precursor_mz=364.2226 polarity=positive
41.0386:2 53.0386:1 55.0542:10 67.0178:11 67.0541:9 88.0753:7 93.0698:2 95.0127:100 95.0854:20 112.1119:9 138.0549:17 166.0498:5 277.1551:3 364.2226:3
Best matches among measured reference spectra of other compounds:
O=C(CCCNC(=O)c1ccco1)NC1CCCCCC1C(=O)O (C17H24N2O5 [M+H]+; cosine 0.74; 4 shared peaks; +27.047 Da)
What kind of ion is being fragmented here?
[M+H]+
Formulas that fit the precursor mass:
C19H29N3O4 (-1.3 ppm), C13H30N7O3P (+1.5 ppm), C12H26FN9O3 (+2.9 ppm), C12H29N9O2S (-3.2 ppm); 14 CHNOPSFCl formulas within 5 ppm
Provide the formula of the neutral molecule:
C19H29N3O4
Identify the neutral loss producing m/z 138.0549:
C12H22N2O2
Structure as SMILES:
CC(NC(=O)c1ccoc1)C(=O)NCC1(N2CCOCC2)CCCCC1
Which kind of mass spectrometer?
Orbitrap ID-X, MSn scans merged into one pseudo-MS2
Which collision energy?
stepped or merged NCE 20/30/40/60
